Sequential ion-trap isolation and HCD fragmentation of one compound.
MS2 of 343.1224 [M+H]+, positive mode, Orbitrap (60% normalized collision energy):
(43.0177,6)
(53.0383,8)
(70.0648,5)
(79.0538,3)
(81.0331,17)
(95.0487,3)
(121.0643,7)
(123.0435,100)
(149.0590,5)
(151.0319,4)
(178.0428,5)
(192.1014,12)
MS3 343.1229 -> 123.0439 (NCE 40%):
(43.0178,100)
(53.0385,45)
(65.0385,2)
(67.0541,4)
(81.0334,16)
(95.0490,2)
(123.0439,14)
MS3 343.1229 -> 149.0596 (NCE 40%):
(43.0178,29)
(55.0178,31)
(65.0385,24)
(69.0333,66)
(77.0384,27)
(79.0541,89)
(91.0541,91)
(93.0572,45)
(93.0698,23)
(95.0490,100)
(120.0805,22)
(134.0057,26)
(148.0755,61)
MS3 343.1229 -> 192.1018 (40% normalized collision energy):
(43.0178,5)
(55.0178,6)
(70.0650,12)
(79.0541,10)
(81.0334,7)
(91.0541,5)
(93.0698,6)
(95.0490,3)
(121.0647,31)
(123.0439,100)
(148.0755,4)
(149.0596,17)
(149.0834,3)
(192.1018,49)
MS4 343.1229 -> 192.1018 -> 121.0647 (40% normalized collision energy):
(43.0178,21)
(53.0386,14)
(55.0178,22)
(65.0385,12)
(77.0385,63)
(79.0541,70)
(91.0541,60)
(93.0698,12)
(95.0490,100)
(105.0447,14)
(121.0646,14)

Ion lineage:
C17H19N4O2S+ -(C10H12N4S)-> C7H7O2+
C17H19N4O2S+ -(C8H10N4S)-> C9H9O2+
C17H19N4O2S+ -(C6H5N3S)-> C11H14NO2+
Q: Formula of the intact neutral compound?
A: C17H18N4O2S
Q: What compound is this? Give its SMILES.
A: Cc1cc(C(=O)N2CCN(c3ncnc4ccsc34)CC2)c(C)o1
